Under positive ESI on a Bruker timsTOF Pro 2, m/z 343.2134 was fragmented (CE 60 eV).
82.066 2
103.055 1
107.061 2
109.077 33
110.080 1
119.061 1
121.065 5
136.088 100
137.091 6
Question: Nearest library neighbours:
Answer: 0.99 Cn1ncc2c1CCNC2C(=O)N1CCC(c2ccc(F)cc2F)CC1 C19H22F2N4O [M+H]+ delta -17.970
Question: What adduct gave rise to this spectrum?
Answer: [M+H]+
Question: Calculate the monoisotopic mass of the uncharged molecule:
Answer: 342.2056
Question: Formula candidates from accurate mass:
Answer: C19H26N4O2 (+1.6 ppm), C11H30N6O4S (+3.5 ppm), C9H27FN10OS (-3.7 ppm); 33 CHNOPSFCl formulas within 10 ppm
Question: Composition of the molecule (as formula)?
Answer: C19H26N4O2
Question: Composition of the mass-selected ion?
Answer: C19H27N4O2+
Question: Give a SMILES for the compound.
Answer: n1cc2c(n1C)CCNC2C(=O)N(C)CCc1ccc(OCC)cc1
